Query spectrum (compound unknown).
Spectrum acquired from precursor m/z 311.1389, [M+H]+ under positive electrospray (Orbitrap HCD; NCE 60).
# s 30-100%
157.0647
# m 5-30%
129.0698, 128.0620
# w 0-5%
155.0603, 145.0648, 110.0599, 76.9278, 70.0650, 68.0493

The [M+H]+ assignment implies a neutral mass of 311.1389 - 1.0073 = 310.1316 Da.
Tolerance 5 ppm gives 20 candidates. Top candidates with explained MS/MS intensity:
C18H18N2O3 -0.4 ppm, 99%
C8H16F2N8O3 +0.9 ppm, 99%
C11H18N8OS -2.6 ppm, 99%
C12H19N6O2P +2.9 ppm, 99%
C11H15FN8O2 +4.6 ppm, 99%
Parsimony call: C18H18N2O3 (-0.4 ppm, RDBE 11) beats C8H16F2N8O3, which covers the fragments equally but needs more heteroatom kinds.
Assigned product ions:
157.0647 C11H9O+, loss of C7H10N2O2
129.0698 C10H9+, loss of C8H10N2O3
128.0620 C10H8+, loss of C8H11N2O3
70.0650 C4H8N+, loss of C14H11NO3
Product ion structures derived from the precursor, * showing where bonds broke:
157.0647 *Cc1ccc(-c2ccoc2)cc1
All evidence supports C18H18N2O3 with the connectivity Cc1noc(C)c1CC(=O)NCc1ccc(-c2ccoc2)cc1.
